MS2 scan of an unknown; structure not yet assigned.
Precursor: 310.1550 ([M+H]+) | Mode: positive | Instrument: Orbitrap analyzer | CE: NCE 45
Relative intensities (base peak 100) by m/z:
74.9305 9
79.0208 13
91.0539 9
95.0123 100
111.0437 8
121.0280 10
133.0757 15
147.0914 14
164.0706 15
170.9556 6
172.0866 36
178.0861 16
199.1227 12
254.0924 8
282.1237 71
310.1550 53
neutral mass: 309.1477
precursor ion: C18H20N3O2+
fragments: 282.1237 C16H16N3O2+, 172.0866 C10H10N3+, 133.0757 C8H9N2+
neutral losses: C2H4 (ethylene) to 282.1237
diagnostic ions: 91.0539 = benzyl/tropylium
formula: C18H19N3O2
rdbe: 11
groups: phenol, benzene ring, imidazole
smiles: CCOc1ccc(C=Nc2nc3ccccc3n2CC)c(O)c1
